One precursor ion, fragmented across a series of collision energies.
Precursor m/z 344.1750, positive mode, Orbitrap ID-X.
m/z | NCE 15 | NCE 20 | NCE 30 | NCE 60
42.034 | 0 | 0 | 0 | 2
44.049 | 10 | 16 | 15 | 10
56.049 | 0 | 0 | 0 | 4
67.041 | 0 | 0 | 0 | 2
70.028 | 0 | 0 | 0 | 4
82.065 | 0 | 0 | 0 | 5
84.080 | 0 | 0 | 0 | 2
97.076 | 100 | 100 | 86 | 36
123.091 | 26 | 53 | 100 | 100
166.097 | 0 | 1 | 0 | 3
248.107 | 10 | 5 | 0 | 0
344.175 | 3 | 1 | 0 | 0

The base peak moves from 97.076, C5H9N2+, at the lowest energy to 123.091, C7H11N2+, at the highest.
Question: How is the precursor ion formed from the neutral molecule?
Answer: [M+H]+
Question: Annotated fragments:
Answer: 248.107 C9H18N3O3S+; 123.091 C7H11N2+; 97.076 C5H9N2+; 44.049 C2H6N+
Question: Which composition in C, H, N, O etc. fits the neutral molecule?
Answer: C14H25N5O3S
Question: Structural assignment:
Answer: Cc1c(C(C)NC(=O)NC2CCN(S(C)(=O)=O)CC2)cnn1C
